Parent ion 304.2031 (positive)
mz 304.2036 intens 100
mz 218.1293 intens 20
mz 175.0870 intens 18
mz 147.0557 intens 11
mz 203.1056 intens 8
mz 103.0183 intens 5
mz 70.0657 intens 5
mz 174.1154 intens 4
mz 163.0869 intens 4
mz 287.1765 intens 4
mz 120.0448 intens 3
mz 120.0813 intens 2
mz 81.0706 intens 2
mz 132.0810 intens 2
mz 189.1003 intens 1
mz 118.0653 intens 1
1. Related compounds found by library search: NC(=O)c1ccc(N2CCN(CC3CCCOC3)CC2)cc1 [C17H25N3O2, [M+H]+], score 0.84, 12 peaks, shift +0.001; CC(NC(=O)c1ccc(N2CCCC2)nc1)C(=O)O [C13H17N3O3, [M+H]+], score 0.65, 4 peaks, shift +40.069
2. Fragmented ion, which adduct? [M+H]+
3. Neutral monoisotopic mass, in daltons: 303.1947
4. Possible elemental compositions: C14H26FN3O3 (0.0 ppm), C15H30NO3P (-1.7 ppm), C17H25N3O2 (+3.8 ppm); 12 CHNOPSFCl formulas within 10 ppm
5. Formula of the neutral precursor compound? C17H25N3O2
6. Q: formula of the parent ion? C17H26N3O2+
7. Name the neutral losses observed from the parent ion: H3N (ammonia) to 287.1765
8. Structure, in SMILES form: NC(=O)c1ccc(N2CCN(CCC3CCCO3)CC2)cc1
9. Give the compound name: 4-{4-[2-(oxolan-2-yl)ethyl]piperazin-1-yl}benzamide
10. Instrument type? Bruker timsTOF Pro 2
11. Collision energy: 20/40/60 eV combined
